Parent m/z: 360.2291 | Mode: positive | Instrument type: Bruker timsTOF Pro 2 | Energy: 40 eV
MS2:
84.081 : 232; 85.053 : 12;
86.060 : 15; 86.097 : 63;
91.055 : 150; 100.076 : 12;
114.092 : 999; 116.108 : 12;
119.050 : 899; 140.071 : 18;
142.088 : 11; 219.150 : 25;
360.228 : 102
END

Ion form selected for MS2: [M+H]+
What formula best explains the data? C20H29N3O3
Fragment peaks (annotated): 119.050 C8H7O+; 114.092 C6H12NO+; 91.055 C7H7+; 86.097 C5H12N+; 84.081 C5H10N+
Compound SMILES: CCN1CCOC(C(=O)N2CCC(NC(=O)c3ccccc3C)CC2)C1
